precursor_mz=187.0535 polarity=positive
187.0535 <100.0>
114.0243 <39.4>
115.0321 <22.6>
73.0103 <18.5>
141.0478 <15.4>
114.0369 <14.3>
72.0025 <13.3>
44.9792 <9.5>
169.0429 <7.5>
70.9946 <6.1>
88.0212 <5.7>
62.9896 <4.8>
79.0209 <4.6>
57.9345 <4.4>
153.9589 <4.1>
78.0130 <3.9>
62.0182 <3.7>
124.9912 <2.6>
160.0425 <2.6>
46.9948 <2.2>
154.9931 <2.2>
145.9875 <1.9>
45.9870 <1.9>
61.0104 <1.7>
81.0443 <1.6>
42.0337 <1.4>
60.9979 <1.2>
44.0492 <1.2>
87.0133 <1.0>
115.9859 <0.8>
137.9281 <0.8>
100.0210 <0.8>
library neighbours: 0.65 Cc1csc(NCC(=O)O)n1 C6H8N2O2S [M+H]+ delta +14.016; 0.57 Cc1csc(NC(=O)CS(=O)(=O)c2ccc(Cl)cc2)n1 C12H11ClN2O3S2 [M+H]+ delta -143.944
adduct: [M+H]+
candidate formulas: C7H10N2O2S (-0.4 ppm), C6H12ClFO3 (+1.7 ppm), C5H4F2N6 (-1.8 ppm), C5H12FO4P (+2.7 ppm); 6 CHNOPSFCl formulas within 5 ppm
formula: C7H10N2O2S
precursor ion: C7H11N2O2S+
fragments: 169.0429 C7H9N2OS+; 141.0478 C6H9N2S+; 115.0321 C4H7N2S+; 114.0243 C4H6N2S+
smiles: Cc1csc(NC(C)C(=O)O)n1
instrument: Orbitrap ID-X
collision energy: merged NCE 20/45/60
